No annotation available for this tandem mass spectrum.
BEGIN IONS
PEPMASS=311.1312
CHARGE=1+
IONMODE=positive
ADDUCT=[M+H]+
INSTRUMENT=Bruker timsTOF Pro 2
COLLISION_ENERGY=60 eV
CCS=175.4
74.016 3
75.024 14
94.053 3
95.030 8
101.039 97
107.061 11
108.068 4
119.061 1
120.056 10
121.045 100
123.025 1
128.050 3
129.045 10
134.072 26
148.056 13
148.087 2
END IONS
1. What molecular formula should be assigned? C17H15FN4O
2. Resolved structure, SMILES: Fc1cccc(-c2nc(CN3CCc4cncnc4C3)co2)c1
